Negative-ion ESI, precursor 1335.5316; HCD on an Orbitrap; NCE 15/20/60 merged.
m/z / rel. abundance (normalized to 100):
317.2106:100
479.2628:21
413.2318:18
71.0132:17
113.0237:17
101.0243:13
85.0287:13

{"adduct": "[M+HCOO]-", "formula": "C56H90O33", "smiles": "C=C1CC23CCC4C(C)(C(=O)OC5OC(CO)C(O)C(OC6OC(CO)C(O)C(O)C6O)C5OC5OC(CO)C(O)C(O)C5O)CCCC4(C)C2CCC1(OC1OC(CO)C(O)C(OC2OC(CO)C(O)C(O)C2O)C1OC1OC(CO)C(O)C(O)C1O)C3", "name": "Rebaudioside m"}
